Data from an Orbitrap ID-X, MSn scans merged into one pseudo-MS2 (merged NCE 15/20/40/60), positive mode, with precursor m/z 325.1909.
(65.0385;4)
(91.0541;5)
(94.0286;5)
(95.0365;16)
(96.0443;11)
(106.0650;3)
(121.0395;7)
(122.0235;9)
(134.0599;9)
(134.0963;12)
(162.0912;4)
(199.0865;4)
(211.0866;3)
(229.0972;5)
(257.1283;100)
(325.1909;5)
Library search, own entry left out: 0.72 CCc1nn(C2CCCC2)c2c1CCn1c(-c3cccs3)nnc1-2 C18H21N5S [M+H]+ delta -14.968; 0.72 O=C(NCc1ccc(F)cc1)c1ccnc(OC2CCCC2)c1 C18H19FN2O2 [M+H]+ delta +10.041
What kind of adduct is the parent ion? [M+H]+
How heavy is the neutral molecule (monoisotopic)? 324.1838
What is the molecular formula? C20H24N2O2
Neutral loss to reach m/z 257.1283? C5H8
Suggested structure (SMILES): CCN(C(=O)c1ccnc(OC2CCCC2)c1)c1ccccc1C
Q: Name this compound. 2-(cyclopentyloxy)-N-ethyl-N-(o-tolyl)isonicotinamide
